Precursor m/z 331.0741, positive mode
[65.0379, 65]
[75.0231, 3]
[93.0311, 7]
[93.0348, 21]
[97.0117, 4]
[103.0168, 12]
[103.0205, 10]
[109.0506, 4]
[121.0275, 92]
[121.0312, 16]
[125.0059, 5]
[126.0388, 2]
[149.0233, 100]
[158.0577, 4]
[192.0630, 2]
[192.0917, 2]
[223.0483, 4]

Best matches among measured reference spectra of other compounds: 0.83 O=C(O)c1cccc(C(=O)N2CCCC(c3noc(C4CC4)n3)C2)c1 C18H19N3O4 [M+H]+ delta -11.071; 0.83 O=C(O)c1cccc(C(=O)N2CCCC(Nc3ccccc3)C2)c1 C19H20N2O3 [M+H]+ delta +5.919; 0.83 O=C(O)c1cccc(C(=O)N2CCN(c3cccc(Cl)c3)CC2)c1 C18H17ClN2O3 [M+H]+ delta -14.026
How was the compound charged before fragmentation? [M+H]+
Mass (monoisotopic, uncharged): 330.0674
Give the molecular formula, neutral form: C16H14N2O4S
Proposed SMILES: c1(C(=O)O)ccc(C(=O)N2CCNC(=O)C2c2cccs2)cc1
Name: 4-[3-oxo-2-(thiophen-2-yl)piperazine-1-carbonyl]benzoic acid
Which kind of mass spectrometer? Bruker timsTOF Pro 2
Energy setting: 60 eV
CCS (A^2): 176.3
